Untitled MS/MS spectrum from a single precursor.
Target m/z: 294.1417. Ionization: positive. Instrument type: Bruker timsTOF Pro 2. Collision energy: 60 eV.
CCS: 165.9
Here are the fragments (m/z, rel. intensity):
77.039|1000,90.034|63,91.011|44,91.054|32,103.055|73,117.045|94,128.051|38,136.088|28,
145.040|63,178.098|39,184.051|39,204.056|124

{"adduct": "[M+H]+", "formula": "C15H17F2N3O", "smiles": "CC1(C)CCc2nnc(C(F)(F)Oc3ccccc3)n2C1"}
